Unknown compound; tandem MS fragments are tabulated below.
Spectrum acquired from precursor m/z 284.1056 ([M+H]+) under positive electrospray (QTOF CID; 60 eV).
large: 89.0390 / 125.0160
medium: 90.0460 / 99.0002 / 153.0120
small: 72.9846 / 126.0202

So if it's [M+H]+, the molecule itself is 284.1056 - 1.0073 = 283.0983 Da.
Formula: C14H18ClNO3, +2.8 ppm, RDBE 6 (one of 31 candidates at 10 ppm).
MS2 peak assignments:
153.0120 C8H6ClO+, loss of C6H13NO2
125.0160 C7H6Cl+, loss of C7H13NO3; chlorobenzyl
89.0390 C7H5+, loss of C7H14ClNO3
Taken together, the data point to COC1CC(CO)N(C(=O)c2ccc(Cl)cc2C)C1 (C14H18ClNO3).
